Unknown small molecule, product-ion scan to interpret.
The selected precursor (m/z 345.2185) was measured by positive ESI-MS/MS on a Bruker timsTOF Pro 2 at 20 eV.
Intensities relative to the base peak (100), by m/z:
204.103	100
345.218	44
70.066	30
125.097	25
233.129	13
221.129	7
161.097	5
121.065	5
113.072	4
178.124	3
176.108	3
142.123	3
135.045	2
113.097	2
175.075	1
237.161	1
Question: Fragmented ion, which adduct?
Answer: [M+H]+
Question: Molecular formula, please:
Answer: C20H28N2O3
Question: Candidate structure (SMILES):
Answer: C=C(C)C1OCCC1CNC(=O)N1CCCC1c1ccccc1OC
